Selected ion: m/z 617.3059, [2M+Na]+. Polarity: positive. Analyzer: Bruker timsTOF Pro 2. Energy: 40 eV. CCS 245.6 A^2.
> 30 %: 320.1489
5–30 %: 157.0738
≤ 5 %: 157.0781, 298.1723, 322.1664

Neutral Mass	297.1590
Formula	C16H19N5O
Smiles	CC(C)Cc1nnc(NCc2cnn(-c3ccccc3)c2)o1
